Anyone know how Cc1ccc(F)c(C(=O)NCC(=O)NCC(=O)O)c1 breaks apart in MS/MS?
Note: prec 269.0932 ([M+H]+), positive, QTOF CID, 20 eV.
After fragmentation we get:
major, over 30%: 137.0397 [C8H6FO+] / 194.0617 [C10H9FNO2+]
moderate, 5 to 30%: 166.0679 / 194.0702 / 194.0564 / 166.0653 / 166.0704
